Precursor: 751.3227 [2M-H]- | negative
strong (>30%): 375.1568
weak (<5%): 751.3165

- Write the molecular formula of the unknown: C19H24N2O6
- Which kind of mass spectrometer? Bruker timsTOF Pro 2
- Energy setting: 20 eV
- Collision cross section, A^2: 265.1
